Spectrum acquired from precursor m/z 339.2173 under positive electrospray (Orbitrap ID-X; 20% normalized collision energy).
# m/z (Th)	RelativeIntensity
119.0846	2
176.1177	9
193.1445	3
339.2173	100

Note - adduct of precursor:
[M+H]+
Neutral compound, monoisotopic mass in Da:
338.2107
Formula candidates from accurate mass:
C12H30N6O3S (0.0 ppm), C20H26N4O (-1.9 ppm), C17H35FOS2 (-3.9 ppm); 12 CHNOPSFCl formulas within 5 ppm
Which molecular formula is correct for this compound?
C20H26N4O
Structure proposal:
CCC(C(=O)NC1CCc2nc(N(C)C)ncc2C1)c1ccccc1
